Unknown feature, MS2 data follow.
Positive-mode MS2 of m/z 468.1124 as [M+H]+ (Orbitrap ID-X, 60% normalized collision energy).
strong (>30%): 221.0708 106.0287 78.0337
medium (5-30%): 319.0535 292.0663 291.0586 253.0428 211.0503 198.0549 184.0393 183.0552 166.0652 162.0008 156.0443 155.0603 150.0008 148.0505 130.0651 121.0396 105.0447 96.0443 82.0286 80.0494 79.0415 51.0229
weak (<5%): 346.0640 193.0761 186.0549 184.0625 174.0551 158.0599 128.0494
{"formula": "C25H17N5O3S", "smiles": "O=C(NN=Cc1ccc(Sc2nc3ccccc3c(=O)n2-c2ccccc2)o1)c1ccncc1", "name": "N'-({5-[(4-oxo-3-phenyl-3,4-dihydro-2-quinazolinyl)sulfanyl]-2-furyl}methylene)isonicotinohydrazide"}
